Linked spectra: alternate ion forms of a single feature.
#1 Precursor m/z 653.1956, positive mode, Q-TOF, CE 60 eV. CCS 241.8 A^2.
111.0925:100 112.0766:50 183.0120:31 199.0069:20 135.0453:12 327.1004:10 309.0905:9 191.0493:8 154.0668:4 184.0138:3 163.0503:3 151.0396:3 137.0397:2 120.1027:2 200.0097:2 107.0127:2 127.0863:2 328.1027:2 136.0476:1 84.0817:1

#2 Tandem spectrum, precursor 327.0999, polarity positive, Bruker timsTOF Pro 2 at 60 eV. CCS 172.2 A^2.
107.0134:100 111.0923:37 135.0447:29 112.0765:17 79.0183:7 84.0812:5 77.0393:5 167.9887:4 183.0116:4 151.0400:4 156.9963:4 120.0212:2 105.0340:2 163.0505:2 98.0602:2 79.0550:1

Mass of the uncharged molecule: 326.0942 from 653.1956 as [2M+H]+; 326.0926 from 327.0999 as [M+H]+.
Proposed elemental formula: C14H18N2O5S. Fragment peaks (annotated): from the [2M+H]+ precursor, 327.1004 C14H19N2O5S+, 183.0120 C8H7O3S+, 135.0453 C8H7O2+, 112.0766 C6H10NO+, 111.0925 C6H11N2+. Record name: N-[2-(2-oxopyrrolidin-1-yl)ethyl]-2,3-dihydro-1,4-benzodioxine-6-sulfonamide. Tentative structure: O=C1CCCN1CCNS(=O)(=O)c1ccc2c(c1)OCCO2.
